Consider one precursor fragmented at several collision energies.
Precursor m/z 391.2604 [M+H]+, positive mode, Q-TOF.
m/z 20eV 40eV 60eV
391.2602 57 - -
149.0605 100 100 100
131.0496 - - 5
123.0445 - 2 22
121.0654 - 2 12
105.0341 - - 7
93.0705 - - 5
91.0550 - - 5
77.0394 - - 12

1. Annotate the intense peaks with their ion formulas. 149.0605 C9H9O2+, 123.0445 C7H7O2+, 121.0654 C8H9O+, 77.0394 C6H5+
2. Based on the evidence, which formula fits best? C22H34N2O4
3. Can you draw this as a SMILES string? CCC(CC)(CC)C(=O)NCC1COCCN1Cc1ccc2c(c1)OCCO2
